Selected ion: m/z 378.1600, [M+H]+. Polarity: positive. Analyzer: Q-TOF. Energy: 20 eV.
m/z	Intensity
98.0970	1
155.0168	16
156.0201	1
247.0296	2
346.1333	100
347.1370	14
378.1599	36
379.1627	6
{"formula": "C17H23N5O3S", "precursor_ion": "C17H24N5O3S+", "fragments": "346.1333 C16H20N5O2S+, 155.0168 C7H7O2S+", "neutral_losses": "CH4O (methanol) to 346.1333", "smiles": "COCc1ccsc1C(=O)Nc1ncn(CC(=O)N2CCCCCC2)n1"}
